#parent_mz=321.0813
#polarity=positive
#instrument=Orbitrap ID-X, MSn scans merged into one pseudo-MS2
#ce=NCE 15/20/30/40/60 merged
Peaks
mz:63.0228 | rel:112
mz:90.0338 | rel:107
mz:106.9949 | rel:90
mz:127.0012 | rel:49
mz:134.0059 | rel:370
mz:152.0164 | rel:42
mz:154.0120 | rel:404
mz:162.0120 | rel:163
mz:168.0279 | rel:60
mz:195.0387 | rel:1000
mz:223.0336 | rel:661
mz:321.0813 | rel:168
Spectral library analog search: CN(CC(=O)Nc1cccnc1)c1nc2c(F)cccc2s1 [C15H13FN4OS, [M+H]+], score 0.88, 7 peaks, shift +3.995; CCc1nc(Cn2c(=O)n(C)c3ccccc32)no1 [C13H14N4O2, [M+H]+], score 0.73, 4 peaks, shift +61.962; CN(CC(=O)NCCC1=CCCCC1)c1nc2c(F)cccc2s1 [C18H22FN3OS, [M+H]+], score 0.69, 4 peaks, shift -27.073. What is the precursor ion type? [M+H]+. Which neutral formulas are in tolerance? C14H13FN4O2S (-0.9 ppm), C14H19ClFO3P (-1.3 ppm), C18H18Cl2O (+1.7 ppm), C17H12N4OS (+2.6 ppm); 38 CHNOPSFCl formulas within 5 ppm. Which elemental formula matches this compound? C14H13FN4O2S. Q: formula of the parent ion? C14H14FN4O2S+. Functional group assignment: amide; benzene ring; thiazole; aryl fluoride. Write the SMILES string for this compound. Cc1cc(NC(=O)CN(C)c2nc3c(F)cccc3s2)no1.
